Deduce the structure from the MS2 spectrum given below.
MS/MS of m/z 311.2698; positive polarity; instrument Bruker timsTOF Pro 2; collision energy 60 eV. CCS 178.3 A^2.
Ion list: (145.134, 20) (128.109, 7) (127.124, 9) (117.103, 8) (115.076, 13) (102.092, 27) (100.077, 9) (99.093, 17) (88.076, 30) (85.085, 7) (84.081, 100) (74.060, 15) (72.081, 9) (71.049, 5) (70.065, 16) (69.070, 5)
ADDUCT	[M+H]+
FORMULA	C18H34N2O2
GROUPS	amide, tertiary amine
SMILES	CC(C)C(=O)N1CCCN(CCOC2CCCCCC2)CC1
